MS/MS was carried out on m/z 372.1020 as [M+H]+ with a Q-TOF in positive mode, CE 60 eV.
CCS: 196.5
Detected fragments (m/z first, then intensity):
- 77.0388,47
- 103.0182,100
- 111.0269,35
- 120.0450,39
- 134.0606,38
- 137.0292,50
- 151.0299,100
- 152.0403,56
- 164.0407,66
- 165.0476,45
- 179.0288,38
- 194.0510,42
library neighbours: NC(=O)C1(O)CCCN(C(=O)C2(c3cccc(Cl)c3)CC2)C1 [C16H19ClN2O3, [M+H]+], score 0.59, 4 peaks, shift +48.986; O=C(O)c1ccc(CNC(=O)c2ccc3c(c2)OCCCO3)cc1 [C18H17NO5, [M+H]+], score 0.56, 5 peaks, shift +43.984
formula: C18H17N3O4S
smiles: Cc1cc(-c2csc(NC(=O)COc3ccc(C(N)=O)cc3)n2)c(C)o1
